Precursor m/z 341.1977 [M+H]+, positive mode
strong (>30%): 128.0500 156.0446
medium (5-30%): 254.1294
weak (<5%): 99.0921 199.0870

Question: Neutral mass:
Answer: 340.1899
Question: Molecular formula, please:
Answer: C19H24N4O2
Question: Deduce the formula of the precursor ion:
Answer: C19H25N4O2+
Question: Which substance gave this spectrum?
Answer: 2-[4-(isoquinoline-4-carbonyl)piperazin-1-yl]-N-(propan-2-yl)acetamide
Question: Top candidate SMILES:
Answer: c12ccccc1cncc2C(=O)N1CCN(CC(=O)NC(C)C)CC1
Question: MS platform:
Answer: Bruker timsTOF Pro 2
Question: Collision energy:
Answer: 40 eV
Question: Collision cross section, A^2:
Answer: 185.2
